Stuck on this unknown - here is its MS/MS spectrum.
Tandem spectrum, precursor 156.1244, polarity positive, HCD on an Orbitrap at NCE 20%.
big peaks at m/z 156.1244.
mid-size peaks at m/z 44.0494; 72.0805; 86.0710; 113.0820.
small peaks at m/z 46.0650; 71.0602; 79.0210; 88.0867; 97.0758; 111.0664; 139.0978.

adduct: [M+H]+
formula: C6H13N5
class: Organoheterocyclic compounds > Triazines > Aminotriazines
smiles: CC1N=C(N)NC(N(C)C)=N1
